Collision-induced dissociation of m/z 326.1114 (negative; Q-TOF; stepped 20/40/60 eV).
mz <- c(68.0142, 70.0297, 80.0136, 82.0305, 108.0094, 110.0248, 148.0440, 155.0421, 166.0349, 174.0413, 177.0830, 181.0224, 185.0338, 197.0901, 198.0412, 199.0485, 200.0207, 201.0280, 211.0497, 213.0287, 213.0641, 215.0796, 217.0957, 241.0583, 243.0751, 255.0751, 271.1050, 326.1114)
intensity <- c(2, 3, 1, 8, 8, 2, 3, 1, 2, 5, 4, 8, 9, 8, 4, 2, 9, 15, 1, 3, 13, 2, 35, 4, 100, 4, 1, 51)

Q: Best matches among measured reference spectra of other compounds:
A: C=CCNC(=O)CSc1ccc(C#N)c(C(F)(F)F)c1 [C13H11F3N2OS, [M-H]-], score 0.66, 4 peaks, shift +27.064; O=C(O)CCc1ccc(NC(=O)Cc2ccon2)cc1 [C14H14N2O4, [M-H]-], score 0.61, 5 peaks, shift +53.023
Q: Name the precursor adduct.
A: [M-H]-
Q: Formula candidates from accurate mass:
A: C15H16F3N3O2 (-2.4 ppm), C12H25NO5S2 (+3.9 ppm), C10H19F6N3S (-5.2 ppm), C11H18N7O3P (-6.7 ppm); 53 CHNOPSFCl formulas within 10 ppm
Q: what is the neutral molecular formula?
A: C15H16F3N3O2
Q: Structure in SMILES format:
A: CCCNc1ccc(C(F)(F)F)cc1NC(=O)Cc1ccon1
